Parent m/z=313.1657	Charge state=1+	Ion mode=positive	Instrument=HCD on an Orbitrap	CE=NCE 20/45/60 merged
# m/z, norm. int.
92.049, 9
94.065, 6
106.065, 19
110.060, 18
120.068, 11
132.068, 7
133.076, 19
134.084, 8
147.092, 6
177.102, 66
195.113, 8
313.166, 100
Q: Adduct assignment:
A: [M+H]+
Q: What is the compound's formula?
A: C17H20N4O2
Q: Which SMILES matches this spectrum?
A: Cc1cccc(C(=O)NCc2cccc(N3CCOCC3)n2)n1
